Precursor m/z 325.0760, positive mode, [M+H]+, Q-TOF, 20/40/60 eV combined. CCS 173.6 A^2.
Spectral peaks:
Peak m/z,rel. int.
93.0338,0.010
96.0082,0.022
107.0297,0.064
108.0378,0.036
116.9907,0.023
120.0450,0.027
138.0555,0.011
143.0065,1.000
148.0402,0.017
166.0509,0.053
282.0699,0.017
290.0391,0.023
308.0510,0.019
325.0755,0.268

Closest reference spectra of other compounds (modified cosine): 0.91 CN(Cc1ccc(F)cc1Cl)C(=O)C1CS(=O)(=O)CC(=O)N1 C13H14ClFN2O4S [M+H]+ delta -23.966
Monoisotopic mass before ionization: 324.0677
Possible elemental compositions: C7H12F4N4O6 (-1.8 ppm), C15H14ClFN2O3 (+3.2 ppm), C8H8F4N8O2 (-5.9 ppm); 94 CHNOPSFCl formulas within 10 ppm
Formula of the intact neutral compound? C15H14ClFN2O3
Determine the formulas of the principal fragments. 166.0509 C8H8NO3+; 143.0065 C7H5ClF+; 108.0378 C7H5F+; 107.0297 C7H4F+
Putative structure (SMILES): c1(Cl)cc(CNC(=O)c2ncoc2C2CCCO2)ccc1F
